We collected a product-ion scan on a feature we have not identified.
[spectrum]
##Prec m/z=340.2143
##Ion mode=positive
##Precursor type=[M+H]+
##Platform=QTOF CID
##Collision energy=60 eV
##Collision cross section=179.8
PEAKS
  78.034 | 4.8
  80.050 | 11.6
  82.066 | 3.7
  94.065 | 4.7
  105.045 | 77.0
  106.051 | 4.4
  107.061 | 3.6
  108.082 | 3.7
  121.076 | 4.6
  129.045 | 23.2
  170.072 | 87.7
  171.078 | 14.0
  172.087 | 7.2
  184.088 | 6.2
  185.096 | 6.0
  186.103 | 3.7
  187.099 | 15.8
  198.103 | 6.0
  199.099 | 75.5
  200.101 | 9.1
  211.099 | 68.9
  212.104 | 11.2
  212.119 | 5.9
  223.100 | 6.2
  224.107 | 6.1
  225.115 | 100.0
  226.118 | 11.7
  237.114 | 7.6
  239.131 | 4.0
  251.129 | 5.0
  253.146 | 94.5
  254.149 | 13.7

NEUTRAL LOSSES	C4H9NO (morpholine) to 253.146
FORMULA	C19H25N5O
SMILES	Cc1cc(N2CCCC2CN2CCOCC2)nc(-c2ccncc2)n1
